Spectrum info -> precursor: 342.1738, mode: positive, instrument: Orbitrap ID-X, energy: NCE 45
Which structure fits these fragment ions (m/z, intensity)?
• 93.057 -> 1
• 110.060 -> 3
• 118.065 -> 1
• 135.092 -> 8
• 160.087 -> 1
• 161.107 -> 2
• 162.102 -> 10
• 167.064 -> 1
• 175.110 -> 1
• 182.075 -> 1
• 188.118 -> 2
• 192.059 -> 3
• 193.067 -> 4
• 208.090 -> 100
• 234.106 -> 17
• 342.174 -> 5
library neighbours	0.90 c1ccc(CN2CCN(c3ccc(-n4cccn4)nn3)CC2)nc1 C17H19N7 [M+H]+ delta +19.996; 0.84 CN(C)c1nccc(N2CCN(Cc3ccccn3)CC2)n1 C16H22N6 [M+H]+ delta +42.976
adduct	[M+H]+
formula	C18H23N5S
rdbe	10
groups	tertiary amine; thioether; pyridine; piperazine; pyrimidine
smiles	C1CN(Cc2ccccn2)CCN1c1cc(C2CC2)nc(SC)n1
